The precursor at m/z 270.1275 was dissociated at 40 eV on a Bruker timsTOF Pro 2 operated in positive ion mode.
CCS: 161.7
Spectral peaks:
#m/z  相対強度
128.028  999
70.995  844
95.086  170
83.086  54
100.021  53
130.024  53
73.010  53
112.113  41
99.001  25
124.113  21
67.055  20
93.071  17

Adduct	[M+H]+
Precursor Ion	C12H20N3O2S+
Formula	C12H19N3O2S
Groups	ester; methoxy; secondary amine
Smiles	COC(=O)C1(CNCc2csnn2)CCCCC1
